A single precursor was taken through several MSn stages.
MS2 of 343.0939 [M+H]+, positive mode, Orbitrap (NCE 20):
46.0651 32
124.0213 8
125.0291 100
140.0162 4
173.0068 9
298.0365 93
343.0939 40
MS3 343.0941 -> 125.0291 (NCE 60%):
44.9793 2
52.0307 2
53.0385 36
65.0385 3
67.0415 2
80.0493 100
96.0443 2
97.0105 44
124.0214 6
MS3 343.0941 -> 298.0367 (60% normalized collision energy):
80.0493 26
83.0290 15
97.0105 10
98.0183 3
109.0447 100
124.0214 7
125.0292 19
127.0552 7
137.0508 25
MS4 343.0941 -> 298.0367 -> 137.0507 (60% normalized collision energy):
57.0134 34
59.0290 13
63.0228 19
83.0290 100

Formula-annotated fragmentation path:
C15H20FN2O2S2+ -(C9H13FNO2S)-> C6H7NS+
C15H20FN2O2S2+ -(C2H7N)-> C13H13FNO2S2+
{"formula": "C15H19FN2O2S2", "smiles": "Cc1cc(S(=O)(=O)NCC(c2ccsc2)N(C)C)ccc1F"}
